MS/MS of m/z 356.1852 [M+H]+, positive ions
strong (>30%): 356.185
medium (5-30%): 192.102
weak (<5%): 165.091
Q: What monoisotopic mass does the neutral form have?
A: 355.1784
Q: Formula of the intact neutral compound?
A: C21H25NO4
Q: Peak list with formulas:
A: 192.102 C11H14NO2+
Q: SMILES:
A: COc1cc2c(cc1OC)C1Cc3ccc(OC)c(OC)c3CN1CC2
Q: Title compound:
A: D-Tetrahydropalmatine
Q: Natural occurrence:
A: Corydalis cava, Stephania venosa and 49 more
Q: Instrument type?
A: Orbitrap ID-X
Q: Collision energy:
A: NCE 20%
